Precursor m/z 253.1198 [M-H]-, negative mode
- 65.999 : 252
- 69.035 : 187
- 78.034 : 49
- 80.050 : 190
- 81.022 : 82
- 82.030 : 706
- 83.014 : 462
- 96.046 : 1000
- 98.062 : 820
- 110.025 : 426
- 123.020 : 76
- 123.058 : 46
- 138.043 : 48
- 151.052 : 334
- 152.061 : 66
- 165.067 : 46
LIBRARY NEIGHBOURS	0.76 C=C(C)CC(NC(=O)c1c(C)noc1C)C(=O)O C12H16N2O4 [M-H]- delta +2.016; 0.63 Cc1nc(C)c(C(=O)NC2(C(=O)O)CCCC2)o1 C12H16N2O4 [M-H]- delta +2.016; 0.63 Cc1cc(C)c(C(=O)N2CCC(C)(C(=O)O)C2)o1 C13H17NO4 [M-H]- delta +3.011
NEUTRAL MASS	254.1267
CANDIDATE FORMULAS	C12H18N2O4 (+1.7 ppm), C13H14N6 (-3.6 ppm), C7H19ClN6O2 (+5.0 ppm), C12H18F4O (-9.1 ppm), C11H21F2O2P (+9.3 ppm); 15 CHNOPSFCl formulas within 10 ppm
FORMULA	C12H18N2O4
PRECURSOR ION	C12H17N2O4-
FRAGMENTS	98.062 C5H8NO-, 96.046 C5H6NO-, 82.030 C4H4NO-
SMILES	CCC(C)C(NC(=O)c1c(C)noc1C)C(=O)O
INSTRUMENT	Bruker timsTOF Pro 2
COLLISION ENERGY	40 eV
CCS	160.5
